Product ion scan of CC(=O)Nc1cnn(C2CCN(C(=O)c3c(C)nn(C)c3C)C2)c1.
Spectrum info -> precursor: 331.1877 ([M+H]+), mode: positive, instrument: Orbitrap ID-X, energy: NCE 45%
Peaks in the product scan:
70.0650 130 C4H8N+
82.0649 53 C5H8N+
88.0391 187
109.0757 77 C6H9N2+
134.0713 93 C7H8N3+
148.0868 71 C8H10N3+
153.0343 137
161.0821 157 C8H9N4+
175.0979 308 C9H11N4+
214.1085 62 C11H12N5+
216.1243 999 C11H14N5+
242.1402 55 C13H16N5+
244.1183 66 C12H14N5O+
259.1662 220 C13H19N6+
285.1458 672 C14H17N6O+
331.1869 80 C16H23N6O2+
